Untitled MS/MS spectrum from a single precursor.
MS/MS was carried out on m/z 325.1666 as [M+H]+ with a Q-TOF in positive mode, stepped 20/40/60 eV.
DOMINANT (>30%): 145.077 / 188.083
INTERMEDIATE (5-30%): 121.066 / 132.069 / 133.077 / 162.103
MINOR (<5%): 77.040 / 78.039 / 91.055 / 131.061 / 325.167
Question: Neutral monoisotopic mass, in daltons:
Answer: 324.1586
Question: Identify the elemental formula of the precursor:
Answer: C18H21N4O2+
Question: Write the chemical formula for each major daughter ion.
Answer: 188.083 C10H10N3O+; 162.103 C9H12N3+; 145.077 C9H9N2+; 133.077 C8H9N2+; 132.069 C8H8N2+; 121.066 C8H9O+
Question: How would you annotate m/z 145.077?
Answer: C9H9N2+
Question: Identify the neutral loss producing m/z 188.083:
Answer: C8H11NO
Question: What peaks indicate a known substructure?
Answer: 121.066 = methoxybenzyl
Question: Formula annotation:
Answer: C18H20N4O2
Question: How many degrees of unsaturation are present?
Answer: 11
Question: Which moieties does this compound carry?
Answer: methoxy; urea; benzene ring; pyridine; imidazole
Question: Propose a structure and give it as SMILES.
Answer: COc1ccc(CNC(=O)NCCc2cn3ccccc3n2)cc1
